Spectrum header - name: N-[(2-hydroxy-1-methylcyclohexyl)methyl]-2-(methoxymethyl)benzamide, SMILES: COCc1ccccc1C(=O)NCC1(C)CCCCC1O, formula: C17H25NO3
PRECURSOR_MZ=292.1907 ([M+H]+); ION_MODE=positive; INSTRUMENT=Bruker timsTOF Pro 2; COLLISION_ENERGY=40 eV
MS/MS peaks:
67.0553(45)
81.0711(34)
91.0548(421)
109.1019(125)
116.0501(102)
118.0657(34)
119.0497(481)
128.0501(27)
134.0608(488)
146.0607(999)
149.0605(813)
160.0768(36)
174.0923(30)
242.1551(34)
